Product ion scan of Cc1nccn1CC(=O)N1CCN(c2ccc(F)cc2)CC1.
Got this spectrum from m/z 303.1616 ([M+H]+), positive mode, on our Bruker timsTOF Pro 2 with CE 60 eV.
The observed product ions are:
{178.0907 [7%] C10H11FN2+ / 150.0718 [24%] C9H9FN+ / 138.0717 [11%] C8H9FN+ / 136.0554 [13%] C8H7FN+ / 135.0481 [20%] C8H6FN+ / 124.0561 [28%] C7H7FN+ / 123.0495 [33%] C7H6FN+ / 122.0405 [100%] C7H5FN+ / 109.0452 [24%] C7H6F+ / 95.0609 [54%] C5H7N2+ / 95.0296 [49%] C6H4F+ / 81.0453 [10%] C4H5N2+}
